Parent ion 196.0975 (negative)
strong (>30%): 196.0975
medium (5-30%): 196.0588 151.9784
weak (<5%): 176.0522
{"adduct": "[M-H]-", "neutral_mass": "197.1052", "formula": "C10H15NO3", "precursor_ion": "C10H14NO3-", "rdbe": "4", "instrument": "Orbitrap ID-X", "collision_energy": "20% (normalized)"}
